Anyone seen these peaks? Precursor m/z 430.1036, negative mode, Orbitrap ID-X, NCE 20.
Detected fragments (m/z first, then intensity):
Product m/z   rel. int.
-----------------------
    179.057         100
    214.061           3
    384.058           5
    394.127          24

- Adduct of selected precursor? [M+Cl]-
- Monoisotopic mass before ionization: 395.1342
- Assigned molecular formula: C18H17N7O4
- Major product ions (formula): 394.127 C18H16N7O4-, 179.057 C7H7N4O2-
- Substructures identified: amide; imide; urea; benzene ring; imidazole
- Which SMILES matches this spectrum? Cn1ccnc1C1(CNC(=O)c2ccc(-n3cc[nH]c3=O)cc2)NC(=O)NC1=O
